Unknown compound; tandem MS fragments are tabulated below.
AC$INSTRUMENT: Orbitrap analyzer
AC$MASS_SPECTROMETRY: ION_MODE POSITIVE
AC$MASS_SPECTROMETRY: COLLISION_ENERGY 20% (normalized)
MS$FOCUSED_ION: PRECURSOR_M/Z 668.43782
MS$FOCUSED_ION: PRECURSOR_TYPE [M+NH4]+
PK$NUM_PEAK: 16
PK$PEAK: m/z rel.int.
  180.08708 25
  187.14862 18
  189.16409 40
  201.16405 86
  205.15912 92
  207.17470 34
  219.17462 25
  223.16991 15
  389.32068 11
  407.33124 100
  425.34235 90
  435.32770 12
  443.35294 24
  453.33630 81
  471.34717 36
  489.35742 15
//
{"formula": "C36H58O10", "rdbe": "8", "class": "Terpene glycosides", "np_class": "Terpenoids; Triterpenoids; Ursane and Taraxastane triterpenoids", "smiles": "C12CCC3(C)C(CC=C4C5C(C(=O)OC6OC(CO)C(O)C(O)C6O)(CCC(C)C5(C)O)CCC43C)C1(C)CC(O)C(O)C2(C)C", "main_family": "Rosaceae"}
